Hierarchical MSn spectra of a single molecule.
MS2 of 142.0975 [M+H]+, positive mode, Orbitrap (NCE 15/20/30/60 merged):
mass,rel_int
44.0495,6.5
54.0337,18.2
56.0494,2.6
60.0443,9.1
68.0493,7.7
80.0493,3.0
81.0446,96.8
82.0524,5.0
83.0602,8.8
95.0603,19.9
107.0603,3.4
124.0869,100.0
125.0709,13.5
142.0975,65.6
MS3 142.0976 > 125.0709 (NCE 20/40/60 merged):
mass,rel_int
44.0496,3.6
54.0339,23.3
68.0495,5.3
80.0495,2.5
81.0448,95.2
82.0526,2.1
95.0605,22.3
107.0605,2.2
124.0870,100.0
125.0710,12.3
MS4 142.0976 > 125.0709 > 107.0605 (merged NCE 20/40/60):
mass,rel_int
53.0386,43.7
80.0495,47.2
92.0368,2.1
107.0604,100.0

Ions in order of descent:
C6H12N3O+ -(H3N)-> C6H9N2O+ -(H2O)-> C6H7N2+
Which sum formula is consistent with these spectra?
C6H11N3O
Any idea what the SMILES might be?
c1nc[nH]c1CC(N)CO
Give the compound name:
L-histidinol
